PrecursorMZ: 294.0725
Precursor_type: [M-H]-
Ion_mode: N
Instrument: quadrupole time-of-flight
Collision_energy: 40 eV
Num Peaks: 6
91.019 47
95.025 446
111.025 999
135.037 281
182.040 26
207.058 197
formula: C13H14FN3O2S
smiles: CCc1nnc(NC(=O)C(C)Oc2ccc(F)cc2)s1
